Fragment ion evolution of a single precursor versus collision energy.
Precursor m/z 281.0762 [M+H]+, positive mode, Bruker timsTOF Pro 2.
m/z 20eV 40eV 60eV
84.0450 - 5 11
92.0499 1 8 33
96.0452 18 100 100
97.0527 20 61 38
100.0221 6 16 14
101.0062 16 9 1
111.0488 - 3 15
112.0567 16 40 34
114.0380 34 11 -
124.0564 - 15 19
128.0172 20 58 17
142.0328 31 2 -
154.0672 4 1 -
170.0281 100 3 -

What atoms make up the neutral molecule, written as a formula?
C13H13FN2O2S
Report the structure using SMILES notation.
c1ccc(F)c(NC(=O)CSCc2cc(C)no2)c1
Library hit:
N-(2-fluorophenyl)-2-{[(3-methyl-1,2-oxazol-5-yl)methyl]sulfanyl}acetamide
